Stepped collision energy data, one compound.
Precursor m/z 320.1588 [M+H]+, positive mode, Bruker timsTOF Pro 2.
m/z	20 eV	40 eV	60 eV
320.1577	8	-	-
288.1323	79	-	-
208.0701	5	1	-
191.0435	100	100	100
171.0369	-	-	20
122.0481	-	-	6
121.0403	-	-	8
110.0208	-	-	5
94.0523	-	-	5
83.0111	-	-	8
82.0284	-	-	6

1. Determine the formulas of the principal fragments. 288.1323 C13H17F3N3O+; 191.0435 C7H6F3N2O+; 171.0369 C7H5F2N2O+
2. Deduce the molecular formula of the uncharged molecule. C14H20F3N3O2
3. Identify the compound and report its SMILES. COC1(C(C)NC(=O)c2cn(CC(F)(F)F)nc2C)CCC1
4. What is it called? N-[1-(1-methoxycyclobutyl)ethyl]-3-methyl-1-(2,2,2-trifluoroethyl)-1H-pyrazole-4-carboxamide
